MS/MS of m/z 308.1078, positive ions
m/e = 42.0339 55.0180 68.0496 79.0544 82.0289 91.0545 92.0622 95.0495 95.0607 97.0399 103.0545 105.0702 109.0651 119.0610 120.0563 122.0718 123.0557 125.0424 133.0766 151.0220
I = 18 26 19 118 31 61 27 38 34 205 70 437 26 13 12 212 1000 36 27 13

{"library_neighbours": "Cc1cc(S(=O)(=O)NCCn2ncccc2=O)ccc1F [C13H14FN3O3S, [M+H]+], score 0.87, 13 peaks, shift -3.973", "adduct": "[M+H]+", "formula": "C14H17N3O3S", "smiles": "Cc1ccc(C)c(S(=O)(=O)NCCn2ncccc2=O)c1", "instrument": "Orbitrap ID-X", "collision_energy": "NCE 60%"}
